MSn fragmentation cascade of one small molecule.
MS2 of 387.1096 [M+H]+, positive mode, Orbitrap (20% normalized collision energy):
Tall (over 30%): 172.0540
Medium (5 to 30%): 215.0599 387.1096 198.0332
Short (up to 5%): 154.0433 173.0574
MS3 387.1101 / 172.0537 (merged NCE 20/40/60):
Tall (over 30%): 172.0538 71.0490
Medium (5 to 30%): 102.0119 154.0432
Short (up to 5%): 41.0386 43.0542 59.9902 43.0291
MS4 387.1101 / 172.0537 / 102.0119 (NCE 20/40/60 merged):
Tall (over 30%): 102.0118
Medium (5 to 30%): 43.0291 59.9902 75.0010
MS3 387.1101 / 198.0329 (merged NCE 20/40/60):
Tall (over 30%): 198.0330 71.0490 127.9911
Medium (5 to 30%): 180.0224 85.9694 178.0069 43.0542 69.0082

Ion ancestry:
C16H18F3N4O2S+, minus C10H8F3NO gives C6H10N3OS+, minus C4H6O gives C2H4N3S+
C16H18F3N4O2S+, minus C9H10F3N gives C7H8N3O2S+
1. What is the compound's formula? C16H17F3N4O2S
2. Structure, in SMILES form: CC(NC(=O)Nc1nnc(C2CCCO2)s1)c1cccc(C(F)(F)F)c1
3. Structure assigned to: 3-[5-(oxolan-2-yl)-1,3,4-thiadiazol-2-yl]-1-{1-[3-(trifluoromethyl)phenyl]ethyl}urea
